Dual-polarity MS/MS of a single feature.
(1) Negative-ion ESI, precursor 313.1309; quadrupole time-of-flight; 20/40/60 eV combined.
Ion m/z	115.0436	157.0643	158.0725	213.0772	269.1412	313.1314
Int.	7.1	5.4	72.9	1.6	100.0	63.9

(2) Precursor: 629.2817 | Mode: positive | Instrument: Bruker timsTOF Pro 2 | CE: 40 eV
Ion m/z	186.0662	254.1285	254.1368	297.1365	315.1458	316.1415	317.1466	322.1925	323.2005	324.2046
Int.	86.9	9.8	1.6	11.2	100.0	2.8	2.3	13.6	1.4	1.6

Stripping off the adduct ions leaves 314.1382 from 313.1309 as [M-H]-; 314.1372 from 629.2817 as [2M+H]+.
{"formula": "C16H18N4O3", "fragments": "from the [M-H]- precursor, 269.1412 C15H17N4O-, 158.0725 C9H8N3-, 157.0643 C11H9O-, 115.0436 C8H5N-", "smiles": "Cc1nnc(-c2ccc(C(=O)N3CCCC(C(=O)O)C3)cc2)[nH]1", "name": "1-[4-(5-methyl-4H-1,2,4-triazol-3-yl)benzoyl]piperidine-3-carboxylic acid"}
